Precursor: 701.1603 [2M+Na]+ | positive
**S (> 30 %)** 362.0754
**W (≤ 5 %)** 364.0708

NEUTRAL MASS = 339.0853
FORMULA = C15H15F2N3O2S
INSTRUMENT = Bruker timsTOF Pro 2
COLLISION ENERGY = 60 eV
CCS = 241.7
